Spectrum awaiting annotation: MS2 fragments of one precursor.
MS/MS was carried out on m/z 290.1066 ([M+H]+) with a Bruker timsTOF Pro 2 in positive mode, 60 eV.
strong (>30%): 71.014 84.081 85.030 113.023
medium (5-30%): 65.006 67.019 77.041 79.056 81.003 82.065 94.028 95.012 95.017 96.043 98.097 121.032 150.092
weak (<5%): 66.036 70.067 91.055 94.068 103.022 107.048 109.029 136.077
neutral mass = 289.0984
precursor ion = C12H20NO5S+
fragments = 113.023 C5H5O3+, 94.028 C5H4NO+, 85.030 C4H5O2+, 84.081 C5H10N+, 71.014 C3H3O2+
formula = C12H19NO5S
rdbe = 4
groups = carboxylic acid; amide
smiles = CC(CS(C)(=O)=O)N(C(=O)C1CC1C(=O)O)C1CC1
name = 2-[cyclopropyl(1-methanesulfonylpropan-2-yl)carbamoyl]cyclopropane-1-carboxylic acid
